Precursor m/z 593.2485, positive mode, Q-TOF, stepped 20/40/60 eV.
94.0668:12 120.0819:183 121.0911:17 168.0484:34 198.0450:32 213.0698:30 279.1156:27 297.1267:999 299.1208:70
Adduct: [2M+H]+
Formula: C14H20N2O3S
Fragments: 297.1267 C14H21N2O3S+, 168.0484 C8H10NOS+, 120.0819 C8H10N+
Groups: alcohol, aniline nitrogen, sulfonamide, benzene ring
Name: 3-cyclopropyl-1-[3-(dimethylamino)benzenesulfonyl]azetidin-3-ol
Smiles: CN(C)c1cccc(S(=O)(=O)N2CC(O)(C3CC3)C2)c1
